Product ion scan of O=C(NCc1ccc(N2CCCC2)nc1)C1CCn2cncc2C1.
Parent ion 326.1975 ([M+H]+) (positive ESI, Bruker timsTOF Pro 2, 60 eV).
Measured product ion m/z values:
mass: 92.051; ab: 6; ion: C6H6N+
mass: 94.065; ab: 5; ion: C6H8N+
mass: 104.050; ab: 4; ion: C7H6N+
mass: 106.065; ab: 33; ion: C7H8N+
mass: 107.061; ab: 5; ion: C6H7N2+
mass: 118.064; ab: 6; ion: C8H8N+
mass: 119.060; ab: 6; ion: C7H7N2+
mass: 121.077; ab: 23; ion: C7H9N2+
mass: 133.077; ab: 53; ion: C8H9N2+
mass: 134.097; ab: 4
mass: 161.108; ab: 100; ion: C10H13N2+
mass: 166.098; ab: 10; ion: C8H12N3O+
CCS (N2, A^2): 174.5
